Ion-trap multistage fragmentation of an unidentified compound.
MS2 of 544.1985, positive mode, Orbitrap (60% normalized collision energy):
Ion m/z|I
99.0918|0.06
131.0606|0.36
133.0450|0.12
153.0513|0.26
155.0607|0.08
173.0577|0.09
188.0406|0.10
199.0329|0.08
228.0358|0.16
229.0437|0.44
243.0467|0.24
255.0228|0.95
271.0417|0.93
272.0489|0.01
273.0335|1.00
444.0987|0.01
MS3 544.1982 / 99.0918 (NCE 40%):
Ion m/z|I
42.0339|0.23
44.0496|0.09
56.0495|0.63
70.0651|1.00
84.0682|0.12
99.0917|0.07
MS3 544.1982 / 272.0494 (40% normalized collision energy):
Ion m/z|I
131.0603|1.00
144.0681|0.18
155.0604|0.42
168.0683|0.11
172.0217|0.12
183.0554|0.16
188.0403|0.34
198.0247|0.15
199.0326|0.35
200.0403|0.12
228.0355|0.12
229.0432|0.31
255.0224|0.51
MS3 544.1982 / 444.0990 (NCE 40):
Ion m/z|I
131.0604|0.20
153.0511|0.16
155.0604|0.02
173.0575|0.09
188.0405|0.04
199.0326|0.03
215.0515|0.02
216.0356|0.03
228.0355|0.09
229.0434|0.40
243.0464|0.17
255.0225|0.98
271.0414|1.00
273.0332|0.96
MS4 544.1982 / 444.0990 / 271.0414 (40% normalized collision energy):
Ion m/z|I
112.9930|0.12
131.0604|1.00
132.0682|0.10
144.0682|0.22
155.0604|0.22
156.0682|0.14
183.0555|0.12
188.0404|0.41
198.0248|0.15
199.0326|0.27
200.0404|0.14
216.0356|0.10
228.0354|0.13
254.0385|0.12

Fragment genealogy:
C27H29F3N5O2S+, minus C22H18F3N3O2S gives C5H11N2+
C27H29F3N5O2S+, minus C5H12N2 gives C22H17F3N3O2S+, minus C9H7N3O gives C13H10F3OS+
Adduct: [M+H]+
Formula: C27H28F3N5O2S
Smiles: CC(Oc1cc(-n2cnc3ccc(CN4CCN(C)CC4)cc32)sc1C(N)=O)c1ccccc1C(F)(F)F
